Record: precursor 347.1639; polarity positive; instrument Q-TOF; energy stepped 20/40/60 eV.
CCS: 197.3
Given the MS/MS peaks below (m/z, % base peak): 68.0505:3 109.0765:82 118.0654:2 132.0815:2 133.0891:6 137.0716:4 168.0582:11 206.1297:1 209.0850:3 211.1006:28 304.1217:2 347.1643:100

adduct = [M+H]+
neutral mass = 346.1560
fragments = 211.1006 C11H16ClN2+, 168.0582 C9H11ClN+, 137.0716 C7H9N2O+, 133.0891 C9H11N+, 109.0765 C6H9N2+
formula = C18H23ClN4O
groups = amide; aniline nitrogen; benzene ring; piperazine; pyrazole; aryl chloride
smiles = Cc1n[nH]c(C)c1CC(=O)N1CCN(c2cccc(Cl)c2C)CC1
